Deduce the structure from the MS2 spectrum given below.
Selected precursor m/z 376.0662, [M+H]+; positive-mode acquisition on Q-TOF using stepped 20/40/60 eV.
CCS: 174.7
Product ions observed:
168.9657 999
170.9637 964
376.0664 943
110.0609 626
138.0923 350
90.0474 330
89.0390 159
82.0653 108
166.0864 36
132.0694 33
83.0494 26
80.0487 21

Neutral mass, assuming [M+H]+: 376.0662 - 1.0073 = 375.0589 Da.
Allowing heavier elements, C17H18BrN3O2 fits at +1.8 ppm (RDBE 10).
Taking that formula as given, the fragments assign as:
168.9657 C7H6Br+, loss of C10H13N3O2
138.0923 C8H12NO+, loss of C9H7BrN2O
132.0694 C8H8N2+, loss of C9H11BrNO2
110.0609 C6H8NO+, loss of C11H11BrN2O
90.0474 C7H6+, loss of C10H13BrN3O2
89.0390 C7H5+, loss of C10H14BrN3O2
82.0653 C5H8N+, loss of C12H11BrN2O2
The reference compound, CCc1noc(CC)c1Cc1nc(Cc2cccc(Br)c2)no1, has the formula C17H18BrN3O2.
